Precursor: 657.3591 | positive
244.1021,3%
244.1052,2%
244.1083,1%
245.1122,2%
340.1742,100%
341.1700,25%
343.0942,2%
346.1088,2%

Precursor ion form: [2M+Na]+
Molecular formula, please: C16H23N5O2
What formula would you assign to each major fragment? 340.1742 C16H23N5NaO2+
Functional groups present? amide, piperidine, pyrazole
Deduced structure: Cc1cc(C)n(CCC(=O)N2CCCC(c3noc(C)n3)C2)n1
What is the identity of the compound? 3-(3,5-dimethyl-1H-pyrazol-1-yl)-1-[3-(5-methyl-1,2,4-oxadiazol-3-yl)piperidin-1-yl]propan-1-one
Instrument: Bruker timsTOF Pro 2
CE: 40 eV
CCS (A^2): 246.0
